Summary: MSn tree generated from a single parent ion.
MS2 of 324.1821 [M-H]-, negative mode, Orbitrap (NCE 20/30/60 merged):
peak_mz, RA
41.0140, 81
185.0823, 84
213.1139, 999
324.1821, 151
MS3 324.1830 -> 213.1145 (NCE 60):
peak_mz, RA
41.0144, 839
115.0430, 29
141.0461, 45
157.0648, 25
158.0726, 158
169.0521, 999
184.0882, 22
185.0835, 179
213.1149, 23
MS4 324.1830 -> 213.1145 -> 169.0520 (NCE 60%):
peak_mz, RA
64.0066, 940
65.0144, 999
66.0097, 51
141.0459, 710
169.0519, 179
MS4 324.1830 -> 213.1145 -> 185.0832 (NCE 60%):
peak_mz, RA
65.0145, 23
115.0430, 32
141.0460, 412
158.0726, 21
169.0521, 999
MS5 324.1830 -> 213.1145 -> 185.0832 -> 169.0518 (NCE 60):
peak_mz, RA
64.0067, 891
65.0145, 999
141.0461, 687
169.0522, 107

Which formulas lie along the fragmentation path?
C18H22N5O- -(C6H9NO)-> C12H13N4- -(C3H8)-> C9H5N4-
C18H22N5O- -(C6H9NO)-> C12H13N4- -(C2H4)-> C10H9N4- -(CH4)-> C9H5N4-
FORMULA	C18H23N5O
SMILES	O=C(NC1CCCC1)N1CCCC1c1nc(-c2ccccc2)n[nH]1
